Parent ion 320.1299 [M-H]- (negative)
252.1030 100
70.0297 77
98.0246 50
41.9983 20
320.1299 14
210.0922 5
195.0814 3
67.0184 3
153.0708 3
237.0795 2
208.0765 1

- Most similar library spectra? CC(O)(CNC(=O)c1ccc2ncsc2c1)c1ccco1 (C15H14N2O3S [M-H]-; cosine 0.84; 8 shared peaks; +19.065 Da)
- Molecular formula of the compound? C20H19NO3
- For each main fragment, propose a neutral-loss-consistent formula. 252.1030 C16H14NO2-; 210.0922 C14H12NO-; 98.0246 C4H4NO2-; 70.0297 C3H4NO-; 41.9983 CNO-
- rdbe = 12
- SMILES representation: c1ccc(-c2ccc(C(=O)NCC(C)(O)c3ccco3)cc2)cc1
- Instrument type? Orbitrap ID-X, MSn scans merged into one pseudo-MS2
- CE: NCE 20/30/40/60 merged
